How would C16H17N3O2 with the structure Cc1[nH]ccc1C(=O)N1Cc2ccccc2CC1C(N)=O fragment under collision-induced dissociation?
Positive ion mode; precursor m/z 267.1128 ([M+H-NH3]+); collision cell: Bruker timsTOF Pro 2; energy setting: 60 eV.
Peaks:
major [> 30 %]	108.045 [C6H6NO+]
moderate [5–30 %]	80.050 [C5H6N+] 130.065 [C9H8N+]
